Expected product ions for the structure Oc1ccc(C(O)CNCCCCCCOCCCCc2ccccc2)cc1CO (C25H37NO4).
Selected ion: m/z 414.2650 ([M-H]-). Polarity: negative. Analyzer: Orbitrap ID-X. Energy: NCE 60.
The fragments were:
idx          mz           Rel. Int.    annotation
1            91.0552      149          C7H7-
2            93.0345      230          C6H5O-
3            106.0423     560          C7H6O-
4            107.0502     110          C7H7O-
5            133.0533     635          C8H7NO-
6            134.0374     107          C8H6O2-
7            146.0611     121          C9H8NO-
8            160.0404     134
9            161.0482     202
10           163.0638     356          C9H9NO2-
11           366.2424     1000         C24H32NO2-
12           394.2372     142
